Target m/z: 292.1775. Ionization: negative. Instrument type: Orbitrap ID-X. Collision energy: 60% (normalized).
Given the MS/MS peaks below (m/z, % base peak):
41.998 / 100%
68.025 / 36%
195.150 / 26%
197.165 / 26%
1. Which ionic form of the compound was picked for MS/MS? [M-H]-
2. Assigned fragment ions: 195.150 C11H19N2O-; 68.025 C2H2N3-; 41.998 CNO-
3. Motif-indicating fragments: 41.998 = cyanate
4. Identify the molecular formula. C14H23N5O2
5. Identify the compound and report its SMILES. CC(C)C(C)NC(=O)C1CCN(C(=O)c2cn[nH]n2)CC1
